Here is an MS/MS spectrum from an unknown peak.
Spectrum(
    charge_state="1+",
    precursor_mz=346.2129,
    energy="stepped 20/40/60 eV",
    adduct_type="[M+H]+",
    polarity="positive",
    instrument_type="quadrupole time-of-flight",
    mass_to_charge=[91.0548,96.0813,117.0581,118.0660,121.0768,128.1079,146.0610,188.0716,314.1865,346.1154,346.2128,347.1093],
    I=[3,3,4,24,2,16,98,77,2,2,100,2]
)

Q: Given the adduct [M+H]+, what is the neutral mass? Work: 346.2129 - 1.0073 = 345.2056 Da.
For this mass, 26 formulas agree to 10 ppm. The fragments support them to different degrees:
C19H27N3O3 +1.1 ppm, 98%
C9H25F2N9O3 +2.3 ppm, 40%
C14H28ClN7O +3.6 ppm, 43%
C15H23N9O +8.9 ppm, 66%
m/z 188.0716 cannot arise from C15H23N9O, but from C19H27N3O3 it is readily C11H10NO2+.
Best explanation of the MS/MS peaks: C19H27N3O3 (+1.1 ppm, RDBE 8).
Taking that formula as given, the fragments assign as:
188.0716 C11H10NO2+, loss of C8H18N2O
146.0610 C9H8NO+, loss of C10H20N2O2
128.1079 C7H14NO+, loss of C12H14N2O2
118.0660 C8H8N+, loss of C11H20N2O3
117.0581 C8H7N+, loss of C11H21N2O3
Fragment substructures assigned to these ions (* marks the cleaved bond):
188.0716 *C(=O)c1ccc2c(c1)CCN2C(C)=O
128.1079 *CC1CC(OC)CN1C
118.0660 *c1ccc2c(c1)CCN2*
117.0581 *c1ccc2c(c1)CCN2*
Matched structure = 1-acetyl-N-{[(2S,4S)-4-methoxy-1-methylpyrrolidin-2-yl]methyl}-N-methyl-2,3-dihydro-1H-indole-5-carboxamide, C19H27N3O3, COC1CC(CN(C)C(=O)c2ccc3c(c2)CCN3C(C)=O)N(C)C1
